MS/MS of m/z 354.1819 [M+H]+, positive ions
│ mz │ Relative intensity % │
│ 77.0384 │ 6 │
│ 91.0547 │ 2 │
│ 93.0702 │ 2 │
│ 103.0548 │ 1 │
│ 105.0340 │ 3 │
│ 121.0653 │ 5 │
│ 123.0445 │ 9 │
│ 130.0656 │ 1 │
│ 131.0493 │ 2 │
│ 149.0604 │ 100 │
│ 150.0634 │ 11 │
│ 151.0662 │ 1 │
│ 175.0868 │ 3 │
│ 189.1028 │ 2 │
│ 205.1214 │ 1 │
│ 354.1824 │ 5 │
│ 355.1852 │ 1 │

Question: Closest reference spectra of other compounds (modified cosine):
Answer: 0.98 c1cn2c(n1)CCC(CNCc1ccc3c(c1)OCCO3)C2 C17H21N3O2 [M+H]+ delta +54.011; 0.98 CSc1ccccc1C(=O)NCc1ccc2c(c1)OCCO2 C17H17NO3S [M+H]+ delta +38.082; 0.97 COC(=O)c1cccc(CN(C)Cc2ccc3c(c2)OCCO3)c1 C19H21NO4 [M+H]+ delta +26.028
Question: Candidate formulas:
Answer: C20H23N3O3 (+1.9 ppm), C15H23F4N3O2 (+5.6 ppm), C15H29FNO5P (-6.0 ppm), C15H21F2N7O (-8.3 ppm); 46 CHNOPSFCl formulas within 10 ppm
Question: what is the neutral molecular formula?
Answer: C20H23N3O3
Question: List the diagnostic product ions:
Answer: 91.0547 = benzyl/tropylium, 77.0384 = phenyl
Question: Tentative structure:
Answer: CN1C(=O)CC(CNCc2ccc3c(c2)OCCO3)C1c1ccncc1
Question: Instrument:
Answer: Bruker timsTOF Pro 2
Question: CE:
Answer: 20/40/60 eV combined
Question: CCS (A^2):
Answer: 192.2
